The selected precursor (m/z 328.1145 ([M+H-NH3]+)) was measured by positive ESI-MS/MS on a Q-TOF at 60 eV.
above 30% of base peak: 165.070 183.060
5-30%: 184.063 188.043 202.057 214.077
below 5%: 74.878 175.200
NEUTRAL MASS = 344.1336
PRECURSOR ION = C19H16F2NO2+
FRAGMENTS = 202.057 C13H8F2+, 188.043 C12H6F2+, 183.060 C13H8F+, 165.070 C13H9+
FORMULA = C19H18F2N2O2
RDBE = 11
GROUPS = amide, benzene ring, pyrrolidine, aryl fluoride
SMILES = Cc1cc(F)ccc1-c1ccc(C(=O)N2CCCC2C(N)=O)cc1F
